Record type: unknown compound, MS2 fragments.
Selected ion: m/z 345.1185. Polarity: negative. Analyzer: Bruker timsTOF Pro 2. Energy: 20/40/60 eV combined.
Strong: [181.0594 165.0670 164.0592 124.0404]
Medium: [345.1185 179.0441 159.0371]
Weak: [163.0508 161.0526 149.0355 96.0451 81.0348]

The [M-H]- assignment implies a neutral mass of 345.1185 + 1.0073 = 346.1258 Da.
Taking C14H17F3N4O3 from the 79 candidates at 10 ppm (+1.4 ppm error, RDBE 7).
The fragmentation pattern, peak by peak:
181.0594 C6H8F3N2O-, loss of C8H8N2O2
179.0441 C6H6F3N2O-, loss of C8H10N2O2
165.0670 C8H9N2O2-, loss of C6H7F3N2O
164.0592 C8H8N2O2-, loss of C6H8F3N2O
159.0371 C6H5F2N2O-, loss of C8H11FN2O2
124.0404 C6H6NO2-, loss of C8H10F3N3O
96.0451 C5H6NO-, loss of C9H10F3N3O2
Bond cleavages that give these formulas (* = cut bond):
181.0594 *N1CC(=O)N(CCC(F)(F)F)C1
179.0441 *N1CC(=O)N(CCC(F)(F)F)C1
165.0670 *C(=O)Nc1c(C)noc1C1CC1
164.0592 *C(=O)Nc1c(C)noc1C1CC1
The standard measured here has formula C14H17F3N4O3 and structure Cc1noc(C2CC2)c1NC(=O)N1CC(=O)N(CCC(F)(F)F)C1.
